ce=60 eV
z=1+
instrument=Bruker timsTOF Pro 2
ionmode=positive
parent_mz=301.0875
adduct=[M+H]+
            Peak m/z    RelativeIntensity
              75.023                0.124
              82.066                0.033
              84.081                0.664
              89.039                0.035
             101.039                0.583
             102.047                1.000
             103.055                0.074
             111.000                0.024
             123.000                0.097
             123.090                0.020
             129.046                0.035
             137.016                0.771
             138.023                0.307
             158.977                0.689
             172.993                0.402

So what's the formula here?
C14H18Cl2N2O
Assigned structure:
NCC1CCCN1C(=O)CCc1cccc(Cl)c1Cl
